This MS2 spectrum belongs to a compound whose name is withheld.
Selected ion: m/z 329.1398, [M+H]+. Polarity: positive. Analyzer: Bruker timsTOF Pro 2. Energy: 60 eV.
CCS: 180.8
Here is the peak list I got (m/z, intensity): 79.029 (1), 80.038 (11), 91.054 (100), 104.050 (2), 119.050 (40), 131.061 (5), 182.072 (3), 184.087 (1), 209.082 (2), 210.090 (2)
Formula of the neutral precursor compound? C20H16N4O. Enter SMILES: Cc1ccc(C(=O)Nc2c(-c3ccccc3)nc3ncccn23)cc1.
